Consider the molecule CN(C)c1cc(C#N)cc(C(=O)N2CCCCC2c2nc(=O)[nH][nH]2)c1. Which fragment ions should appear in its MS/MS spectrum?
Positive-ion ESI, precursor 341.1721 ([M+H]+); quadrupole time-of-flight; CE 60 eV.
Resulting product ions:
77.039 [48%];
79.055 [7%];
84.082 [5%];
89.039 [12%];
91.055 [53%];
101.039 [5%];
102.034 [15%];
103.042 [12%];
104.050 [54%];
105.046 [7%];
116.050 [43%];
117.057 [47%];
118.066 [62%];
128.050 [25%];
129.046 [34%];
130.053 [95%];
143.062 [20%];
144.068 [15%];
145.077 [100%];
189.091 [5%]
CCS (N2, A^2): 187.7
